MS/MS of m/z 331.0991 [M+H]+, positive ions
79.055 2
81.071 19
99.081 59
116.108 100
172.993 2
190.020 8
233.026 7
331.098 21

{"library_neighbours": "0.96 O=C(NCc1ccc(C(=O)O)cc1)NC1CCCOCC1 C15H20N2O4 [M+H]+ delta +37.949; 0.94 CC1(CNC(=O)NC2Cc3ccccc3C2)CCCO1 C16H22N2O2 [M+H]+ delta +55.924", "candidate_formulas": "C16H12F2N4O2 (-3.1 ppm), C15H20Cl2N2O2 (+5.0 ppm), C15H19FO5S (-5.8 ppm), C12H16FN4O4P (+7.6 ppm); 81 CHNOPSFCl formulas within 10 ppm", "formula": "C15H20Cl2N2O2", "fragments": "233.026 C9H11Cl2N2O+, 190.020 C8H10Cl2N+, 116.108 C6H14NO+, 99.081 C6H11O+, 81.071 C6H9+", "smiles": "O=C(NCCc1cc(Cl)cc(Cl)c1)NC1CCCOCC1", "instrument": "Bruker timsTOF Pro 2", "collision_energy": "20 eV"}
